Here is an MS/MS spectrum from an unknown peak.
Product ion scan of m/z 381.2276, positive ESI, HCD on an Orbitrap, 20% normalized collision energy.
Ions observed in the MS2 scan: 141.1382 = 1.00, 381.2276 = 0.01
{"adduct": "[M+H]+", "fragments": "141.1382 C8H17N2+", "formula": "C22H28N4O2", "rdbe": "11", "groups": "tertiary amine; urea; benzene ring; pyridine; piperidine; piperazine", "smiles": "O=C(NCc1ccc(Cn2ccccc2=O)cc1)N1CCN2CCCCC2C1"}
